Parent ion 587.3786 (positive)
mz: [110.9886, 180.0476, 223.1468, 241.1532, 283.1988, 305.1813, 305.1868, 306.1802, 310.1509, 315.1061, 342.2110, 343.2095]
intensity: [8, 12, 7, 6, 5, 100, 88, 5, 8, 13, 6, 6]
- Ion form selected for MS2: [2M+Na]+
- Which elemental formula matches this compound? C15H26N2O3
- Precursor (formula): C30H52N4NaO6+
- Which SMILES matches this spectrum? CC(C)OC1CCC(NC(=O)C2CC(=O)N(C)C2)CC1
- Instrument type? Bruker timsTOF Pro 2
- Collision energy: 40 eV
- CCS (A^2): 252.6
